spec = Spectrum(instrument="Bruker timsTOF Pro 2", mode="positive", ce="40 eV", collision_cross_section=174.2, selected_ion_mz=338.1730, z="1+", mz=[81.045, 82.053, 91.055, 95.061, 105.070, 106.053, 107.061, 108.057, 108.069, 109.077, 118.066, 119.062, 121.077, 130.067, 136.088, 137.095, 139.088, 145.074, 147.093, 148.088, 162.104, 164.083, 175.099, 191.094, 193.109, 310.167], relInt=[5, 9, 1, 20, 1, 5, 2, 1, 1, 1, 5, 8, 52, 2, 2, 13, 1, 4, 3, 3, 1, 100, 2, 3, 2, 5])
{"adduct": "[M+H]+", "precursor_ion": "C17H20N7O+", "formula": "C17H19N7O", "rdbe": "12", "groups": "amide, benzene ring, imidazole", "smiles": "C1C(NC(=O)Cn2nnc(-c3ccc(C)cc3)n2)CCc2nccn21"}
